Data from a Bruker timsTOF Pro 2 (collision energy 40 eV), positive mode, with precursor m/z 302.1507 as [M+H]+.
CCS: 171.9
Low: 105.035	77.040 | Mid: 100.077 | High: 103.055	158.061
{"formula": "C16H19N3O3", "name": "(2S,4S)-4-methoxy-1-[(5-phenyl-1,3-oxazol-2-yl)methyl]pyrrolidine-2-carboxamide", "smiles": "COC1CC(C(N)=O)N(Cc2ncc(-c3ccccc3)o2)C1"}
